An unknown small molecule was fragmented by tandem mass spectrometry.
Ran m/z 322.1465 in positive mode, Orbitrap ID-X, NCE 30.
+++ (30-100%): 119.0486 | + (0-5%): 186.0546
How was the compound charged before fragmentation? [M+H]+
Monoisotopic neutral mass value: 321.1399
Peak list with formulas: 119.0486 C8H7O+
The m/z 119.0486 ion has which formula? C8H7O+
MolecularFormula: C17H23NO3S
Please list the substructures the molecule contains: amide, sulfone, benzene ring
Canonical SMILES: c1(C(=O)N2CC(S(=O)(=O)C3CCCCC3)C2)ccccc1C
